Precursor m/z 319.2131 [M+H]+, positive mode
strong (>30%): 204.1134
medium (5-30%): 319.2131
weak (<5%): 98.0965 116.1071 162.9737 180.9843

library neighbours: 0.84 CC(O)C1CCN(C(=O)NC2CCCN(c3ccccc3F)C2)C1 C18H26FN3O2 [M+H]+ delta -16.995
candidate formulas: C17H26N4O2 (+0.8 ppm), C14H27FN4O3 (-2.8 ppm), C12H26F4N4O (+4.9 ppm), C16H31ClN2O2 (-5.0 ppm); 9 CHNOPSFCl formulas within 5 ppm
formula: C17H26N4O2
precursor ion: C17H27N4O2+
smiles: C1CCCN(c2ccc(NC(=O)N3CCC(O)(CC)C3)cn2)C1
instrument: Orbitrap ID-X
collision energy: NCE 30
